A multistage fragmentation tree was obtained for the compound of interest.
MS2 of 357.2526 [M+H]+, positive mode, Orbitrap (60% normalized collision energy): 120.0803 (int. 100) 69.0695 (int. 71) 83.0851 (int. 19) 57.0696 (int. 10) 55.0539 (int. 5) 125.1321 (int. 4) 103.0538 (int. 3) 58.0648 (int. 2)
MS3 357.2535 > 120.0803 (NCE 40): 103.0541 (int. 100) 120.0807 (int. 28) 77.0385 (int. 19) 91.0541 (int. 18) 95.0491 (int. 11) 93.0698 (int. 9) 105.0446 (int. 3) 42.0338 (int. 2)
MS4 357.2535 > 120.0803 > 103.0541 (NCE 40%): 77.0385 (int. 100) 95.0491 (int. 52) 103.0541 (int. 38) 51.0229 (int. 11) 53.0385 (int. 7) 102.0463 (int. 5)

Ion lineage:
C22H33N2O2+ -(C14H23NO2)-> C8H10N+ -(H3N)-> C8H7+
{"formula": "C22H32N2O2", "smiles": "CC(C)C1CCC(C(=O)NC(Cc2ccccc2)C(=O)NC2CC2)CC1"}
